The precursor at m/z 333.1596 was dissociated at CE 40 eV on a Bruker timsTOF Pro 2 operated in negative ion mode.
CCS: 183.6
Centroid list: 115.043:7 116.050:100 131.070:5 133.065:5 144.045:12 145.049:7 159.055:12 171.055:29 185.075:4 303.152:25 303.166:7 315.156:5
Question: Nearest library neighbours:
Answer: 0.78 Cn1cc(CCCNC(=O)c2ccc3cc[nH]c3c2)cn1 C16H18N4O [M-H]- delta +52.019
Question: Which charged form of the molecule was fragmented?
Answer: [M-H]-
Question: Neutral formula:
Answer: C21H22N2O2
Question: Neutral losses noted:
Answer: CH2O (formaldehyde) to 303.152
Question: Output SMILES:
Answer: N#CCc1cccc(C(=O)N2CCC(c3ccccc3)C(CO)C2)c1
